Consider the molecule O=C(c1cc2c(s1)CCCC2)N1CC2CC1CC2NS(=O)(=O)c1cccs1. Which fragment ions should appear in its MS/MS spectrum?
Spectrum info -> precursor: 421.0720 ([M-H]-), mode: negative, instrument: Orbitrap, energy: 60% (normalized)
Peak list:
dominant | 63.9617 [O2S-], 82.9953 [C4H3S-], 146.9568 [C4H3O2S2-], 161.9676 [C4H4NO2S2-]
intermediate | 80.0498 [C5H6N-], 41.9979 [CNO-], 96.9983 [C4H3NS-], 228.0142 [C9H10NO2S2-]
